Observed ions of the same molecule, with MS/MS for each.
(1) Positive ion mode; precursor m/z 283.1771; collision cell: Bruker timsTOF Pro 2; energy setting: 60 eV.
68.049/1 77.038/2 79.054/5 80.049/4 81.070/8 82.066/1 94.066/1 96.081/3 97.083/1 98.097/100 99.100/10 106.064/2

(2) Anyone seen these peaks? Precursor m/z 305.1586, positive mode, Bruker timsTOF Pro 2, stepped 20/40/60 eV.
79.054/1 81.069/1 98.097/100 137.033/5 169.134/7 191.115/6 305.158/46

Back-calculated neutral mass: 282.1698 from 283.1771 as [M+H]+; 282.1694 from 305.1586 as [M+Na]+.
FORMULA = C13H22N4O3
FRAGMENTS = from the [M+Na]+ precursor, 191.115 C9H16N2NaO+, 169.134 C9H17N2O+, 137.033 C4H6N2NaO2+, 98.097 C6H12N+
SMILES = CCNC(=O)N1CCCCCC1c1noc(COC)n1
NAME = N-ethyl-2-[5-(methoxymethyl)-1,2,4-oxadiazol-3-yl]azepane-1-carboxamide
